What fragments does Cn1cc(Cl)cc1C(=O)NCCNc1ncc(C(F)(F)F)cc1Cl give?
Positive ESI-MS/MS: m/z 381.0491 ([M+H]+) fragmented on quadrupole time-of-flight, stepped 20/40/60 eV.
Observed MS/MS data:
142.0061	100 [C6H5ClNO+]
266.0308	35
185.0483	18 [C8H10ClN2O+]
381.0497	17 [C14H14Cl2F3N4O+]
223.0252	14 [C8H7ClF3N2+]
114.0111	13
87.0004	7
78.0347	5
